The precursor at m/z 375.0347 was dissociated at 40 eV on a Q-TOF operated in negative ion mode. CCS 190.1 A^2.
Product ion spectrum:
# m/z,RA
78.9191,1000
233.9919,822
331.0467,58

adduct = [M-H]-
neutral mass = 376.0423
precursor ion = C17H16BrN2O3-
fragments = 331.0467 C16H16BrN2O-, 233.9919 C11H9BrN-, 78.9191 Br-
neutral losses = CO2 (carbon dioxide) to 331.0467
diagnostic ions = 78.9191 = bromide
formula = C17H17BrN2O3
rdbe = 10
groups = carboxylic acid, amide, benzene ring, pyrrolidine, aryl bromide
smiles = Cn1c(C(=O)N2CCC(C(=O)O)C2)ccc1-c1ccccc1Br
